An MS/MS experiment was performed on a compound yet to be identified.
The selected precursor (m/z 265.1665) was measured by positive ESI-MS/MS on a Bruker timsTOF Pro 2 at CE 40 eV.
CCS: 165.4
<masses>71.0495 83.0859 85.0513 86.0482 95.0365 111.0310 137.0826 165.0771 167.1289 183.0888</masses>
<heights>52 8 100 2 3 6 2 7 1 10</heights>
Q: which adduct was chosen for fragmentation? [M+H]+. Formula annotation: C13H20N4O2. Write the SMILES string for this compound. O=C(Nc1ncn(C2CCCCC2)n1)C1CCCO1.
